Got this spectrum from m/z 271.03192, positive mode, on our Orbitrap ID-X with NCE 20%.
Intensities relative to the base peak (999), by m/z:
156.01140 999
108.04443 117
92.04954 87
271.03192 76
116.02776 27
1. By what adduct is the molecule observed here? [M+H]+
2. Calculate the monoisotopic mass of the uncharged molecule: 270.0245
3. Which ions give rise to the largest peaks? 156.01140 C6H6NO2S+, 92.04954 C6H6N+
4. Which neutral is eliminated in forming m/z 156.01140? C3H5N3S
5. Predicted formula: C9H10N4O2S2
6. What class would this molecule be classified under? Benzene and substituted derivatives / Benzenesulfonamides
7. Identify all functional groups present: aniline nitrogen; sulfonamide; benzene ring
8. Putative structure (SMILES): Cc1nnc(NS(=O)(=O)c2ccc(N)cc2)s1
9. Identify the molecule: sulfamethizole
